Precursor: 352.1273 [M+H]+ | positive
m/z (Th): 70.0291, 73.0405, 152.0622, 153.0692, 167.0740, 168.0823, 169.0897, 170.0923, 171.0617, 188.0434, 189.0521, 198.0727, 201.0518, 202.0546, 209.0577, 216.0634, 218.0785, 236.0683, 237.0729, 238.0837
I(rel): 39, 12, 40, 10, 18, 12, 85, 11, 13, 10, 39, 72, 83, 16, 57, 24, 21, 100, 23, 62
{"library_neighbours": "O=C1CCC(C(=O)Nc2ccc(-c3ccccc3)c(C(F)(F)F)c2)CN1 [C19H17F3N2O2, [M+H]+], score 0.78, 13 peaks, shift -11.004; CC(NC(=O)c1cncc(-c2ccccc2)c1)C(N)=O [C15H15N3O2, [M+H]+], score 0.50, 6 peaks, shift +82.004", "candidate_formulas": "C19H20ClF2NO (-0.4 ppm), C17H16F3N3O2 (+1.6 ppm), C11H18FN5O7 (+2.8 ppm), C14H25NO5S2 (+7.4 ppm), C10H21F3N3O5P (+8.3 ppm); 80 CHNOPSFCl formulas within 10 ppm", "formula": "C17H16F3N3O2", "precursor_ion": "C17H17F3N3O2+", "fragments": "238.0837 C13H11F3N+, 236.0683 C13H9F3N+, 218.0785 C10H11F3NO+, 216.0634 C10H9F3NO+, 201.0518 C10H8F3O+, 198.0727 C10H10F2NO+, 73.0405 C2H5N2O+, 70.0291 C3H4NO+", "groups": "amide; urea; benzene ring; trifluoromethyl", "smiles": "NC(=O)NCCC(=O)Nc1ccc(-c2ccccc2)c(C(F)(F)F)c1", "instrument": "Bruker timsTOF Pro 2", "collision_energy": "60 eV", "ccs": "188.0"}
